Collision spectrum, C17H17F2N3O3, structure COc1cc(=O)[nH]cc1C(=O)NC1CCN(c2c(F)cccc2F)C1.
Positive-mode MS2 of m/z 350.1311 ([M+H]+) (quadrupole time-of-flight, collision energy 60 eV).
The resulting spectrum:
[77.003, 0.05] [84.045, 0.05] [92.997, 0.31]
[94.029, 0.06] [95.030, 0.03] [96.045, 0.05]
[108.045, 0.05] [109.016, 0.03] [109.029, 0.09]
[113.021, 0.03] [120.008, 0.16] [120.025, 0.07]
[122.024, 0.07] [124.040, 0.19] [125.024, 0.10]
[140.031, 0.48] [142.047, 0.12] [148.031, 0.05]
[152.035, 1.00] [182.079, 0.25]
CCS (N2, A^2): 180.4
